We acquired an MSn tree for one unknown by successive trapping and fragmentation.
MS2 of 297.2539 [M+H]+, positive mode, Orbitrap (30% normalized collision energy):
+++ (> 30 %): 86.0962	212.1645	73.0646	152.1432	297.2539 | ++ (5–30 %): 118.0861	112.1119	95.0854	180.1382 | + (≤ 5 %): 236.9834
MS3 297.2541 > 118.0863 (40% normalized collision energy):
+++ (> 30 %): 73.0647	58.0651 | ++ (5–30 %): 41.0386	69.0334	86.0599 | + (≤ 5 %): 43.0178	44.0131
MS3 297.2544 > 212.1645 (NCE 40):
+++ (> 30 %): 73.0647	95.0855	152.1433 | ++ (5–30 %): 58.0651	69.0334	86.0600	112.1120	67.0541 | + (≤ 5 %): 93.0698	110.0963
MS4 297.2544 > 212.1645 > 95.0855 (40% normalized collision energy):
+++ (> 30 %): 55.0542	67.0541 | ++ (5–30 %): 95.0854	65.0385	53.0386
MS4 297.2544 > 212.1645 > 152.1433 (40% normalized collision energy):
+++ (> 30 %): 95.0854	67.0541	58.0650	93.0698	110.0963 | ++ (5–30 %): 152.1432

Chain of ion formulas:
C17H33N2O2+ -(C12H21N)-> C5H12NO2+
C17H33N2O2+ -(C5H11N)-> C12H22NO2+ -(C5H11NO2)-> C7H11+
C17H33N2O2+ -(C5H11N)-> C12H22NO2+ -(C2H4O2)-> C10H18N+
1. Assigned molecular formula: C17H32N2O2
2. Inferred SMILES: C1(CNC(=O)C(C)(C)OC)(N2CCCCC2)CCCCC1
